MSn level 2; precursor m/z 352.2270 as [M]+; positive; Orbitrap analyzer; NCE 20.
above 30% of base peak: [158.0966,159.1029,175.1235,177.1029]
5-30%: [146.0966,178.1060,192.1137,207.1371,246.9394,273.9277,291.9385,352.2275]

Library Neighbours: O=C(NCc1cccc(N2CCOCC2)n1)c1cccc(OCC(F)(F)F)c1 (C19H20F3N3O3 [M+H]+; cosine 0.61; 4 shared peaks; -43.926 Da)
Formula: C21H28N4O
Fragments: 207.1371 C11H17N3O+; 177.1029 C10H13N2O+; 175.1235 C11H15N2+; 158.0966 C11H12N+; 146.0966 C10H12N+
Smiles: C(=O)(NCC1CCN(c2ccccc2)C1)c1cnn(CCC)c1C1CC1
Name: 5-cyclopropyl-N-[(1-phenylpyrrolidin-3-yl)methyl]-1-propyl-1H-pyrazole-4-carboxamide
